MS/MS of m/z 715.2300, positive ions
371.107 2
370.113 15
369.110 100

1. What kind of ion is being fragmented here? [2M+Na]+
2. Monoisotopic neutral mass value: 346.1199
3. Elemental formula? C14H22N2O6S
4. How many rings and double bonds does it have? 5
5. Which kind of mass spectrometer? Bruker timsTOF Pro 2
6. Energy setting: 20/40/60 eV combined
7. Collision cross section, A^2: 255.1
